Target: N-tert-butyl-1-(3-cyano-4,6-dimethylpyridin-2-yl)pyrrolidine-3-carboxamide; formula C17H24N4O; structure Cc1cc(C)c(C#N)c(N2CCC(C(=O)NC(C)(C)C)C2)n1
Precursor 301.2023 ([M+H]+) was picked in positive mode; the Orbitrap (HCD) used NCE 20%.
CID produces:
strong (>30%): 301.2024 245.1398
medium (5-30%): 228.1133 219.1491
weak (<5%): 190.1098 227.1293
